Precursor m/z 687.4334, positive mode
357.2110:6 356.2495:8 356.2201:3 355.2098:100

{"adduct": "[2M+Na]+", "formula": "C18H28N4O2", "fragments": "355.2098 C18H28N4NaO2+", "instrument": "Bruker timsTOF Pro 2", "collision_energy": "20/40/60 eV combined", "ccs": "272.6"}
